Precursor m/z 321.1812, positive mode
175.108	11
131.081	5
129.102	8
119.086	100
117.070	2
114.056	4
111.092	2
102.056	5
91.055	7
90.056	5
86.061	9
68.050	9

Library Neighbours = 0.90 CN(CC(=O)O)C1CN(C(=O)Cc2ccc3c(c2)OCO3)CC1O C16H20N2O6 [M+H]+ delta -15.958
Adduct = [M+H]+
Candidate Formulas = C17H24N2O4 (+1.0 ppm), C12H25ClN6O2 (+3.7 ppm), C8H23F3N8S (+6.5 ppm), C15H21FN6O (-6.8 ppm), C17H25ClN4 (-8.9 ppm); 26 CHNOPSFCl formulas within 10 ppm
Formula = C17H24N2O4
Fragments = 175.108 C7H15N2O3+, 119.086 C9H11+, 68.050 C4H6N+
Smiles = Cc1ccc(C)c(CC(=O)N2CC(O)C(N(C)CC(=O)O)C2)c1
Instrument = Bruker timsTOF Pro 2
Collision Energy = 40 eV
Ccs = 176.0
